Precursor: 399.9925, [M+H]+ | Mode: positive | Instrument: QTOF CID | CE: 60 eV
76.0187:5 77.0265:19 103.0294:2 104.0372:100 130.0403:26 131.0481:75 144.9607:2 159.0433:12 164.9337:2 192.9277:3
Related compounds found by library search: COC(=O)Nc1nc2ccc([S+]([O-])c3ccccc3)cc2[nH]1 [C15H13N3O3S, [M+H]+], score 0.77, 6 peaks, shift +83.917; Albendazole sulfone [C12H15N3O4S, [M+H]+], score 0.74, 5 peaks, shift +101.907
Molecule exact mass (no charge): 398.9847
Candidate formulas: C9H14ClF3N3O3PS2 (-0.6 ppm), C15H11Cl2N3O4S (+1.2 ppm), C12H13ClF2N3O2PS2 (+2.2 ppm), C11H9ClF3N5O2S2 (+3.5 ppm), C13H4ClF2N5O6 (+8.5 ppm); 195 CHNOPSFCl formulas within 10 ppm
Proposed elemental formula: C15H11Cl2N3O4S
Which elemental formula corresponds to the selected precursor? C15H12Cl2N3O4S+
Neutral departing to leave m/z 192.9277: C9H9N3O3
Can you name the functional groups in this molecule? ester; methoxy; aniline nitrogen; sulfonamide; benzene ring; pyrazole; aryl chloride
Elucidated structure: COC(=O)c1n[nH]c2ccc(NS(=O)(=O)c3ccc(Cl)c(Cl)c3)cc12
